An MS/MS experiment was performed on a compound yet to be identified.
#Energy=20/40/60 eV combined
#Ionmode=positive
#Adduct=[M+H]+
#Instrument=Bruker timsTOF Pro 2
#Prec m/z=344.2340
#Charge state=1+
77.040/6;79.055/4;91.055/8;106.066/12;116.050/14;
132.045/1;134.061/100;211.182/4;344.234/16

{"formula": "C20H29N3O2", "smiles": "CNc1ccccc1C(=O)N1CCC(NC(=O)CC2CCCC2)CC1"}
